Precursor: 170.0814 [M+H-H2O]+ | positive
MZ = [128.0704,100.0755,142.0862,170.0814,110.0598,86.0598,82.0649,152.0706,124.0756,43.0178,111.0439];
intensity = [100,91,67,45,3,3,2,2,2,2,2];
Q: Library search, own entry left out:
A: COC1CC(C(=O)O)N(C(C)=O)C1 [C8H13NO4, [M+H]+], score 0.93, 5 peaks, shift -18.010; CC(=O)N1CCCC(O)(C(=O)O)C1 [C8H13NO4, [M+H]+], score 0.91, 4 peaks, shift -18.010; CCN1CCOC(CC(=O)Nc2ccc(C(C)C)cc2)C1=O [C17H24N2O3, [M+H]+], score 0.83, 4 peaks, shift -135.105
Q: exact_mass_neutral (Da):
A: 187.0845
Q: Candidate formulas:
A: C8H13NO4 (+1.2 ppm)
Q: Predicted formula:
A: C8H13NO4
Q: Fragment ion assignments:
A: 142.0862 C7H12NO2+; 128.0704 C6H10NO2+; 100.0755 C5H10NO+
Q: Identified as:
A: Alaremycin 2
Q: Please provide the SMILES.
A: CC(=O)NC(C)C(=O)CCC(=O)O
Q: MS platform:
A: Orbitrap ID-X
Q: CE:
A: NCE 20%
